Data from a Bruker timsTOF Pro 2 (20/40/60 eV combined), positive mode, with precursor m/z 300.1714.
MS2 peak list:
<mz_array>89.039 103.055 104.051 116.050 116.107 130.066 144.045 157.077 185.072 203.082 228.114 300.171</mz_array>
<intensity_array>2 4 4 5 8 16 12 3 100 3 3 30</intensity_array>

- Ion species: [M+H]+
- What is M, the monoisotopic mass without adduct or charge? 299.1634
- Precursor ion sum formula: C17H22N3O2+
- Which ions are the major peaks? 185.072 C11H9N2O+, 157.077 C10H9N2+, 116.107 C6H14NO+
- Which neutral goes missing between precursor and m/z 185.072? C6H13NO
- What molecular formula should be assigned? C17H21N3O2
- Structure, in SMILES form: Cc1[nH]c(-c2ccccc2)nc1C(=O)N1CCOCCC1C
- Library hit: 5-methyl-4-(5-methyl-2-phenyl-1H-imidazole-4-carbonyl)-1,4-oxazepane
